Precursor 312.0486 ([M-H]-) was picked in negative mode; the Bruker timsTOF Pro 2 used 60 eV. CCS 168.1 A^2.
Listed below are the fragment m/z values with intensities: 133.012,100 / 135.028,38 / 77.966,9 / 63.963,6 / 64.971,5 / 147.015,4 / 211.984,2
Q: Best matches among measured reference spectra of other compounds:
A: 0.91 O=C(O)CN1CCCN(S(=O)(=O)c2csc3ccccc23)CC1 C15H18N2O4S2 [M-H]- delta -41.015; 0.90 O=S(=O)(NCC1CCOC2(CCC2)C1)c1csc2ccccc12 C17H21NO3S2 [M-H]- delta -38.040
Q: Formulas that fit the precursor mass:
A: C9H16NO9P (-1.2 ppm), C12H15N3O3S2 (+1.3 ppm), C12H10ClF2N5O (+5.4 ppm); 65 CHNOPSFCl formulas within 10 ppm
Q: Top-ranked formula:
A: C12H15N3O3S2
Q: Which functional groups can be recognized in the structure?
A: sulfonamide; urea; benzene ring; thiophene
Q: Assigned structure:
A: CNC(=O)NCCNS(=O)(=O)c1csc2ccccc12
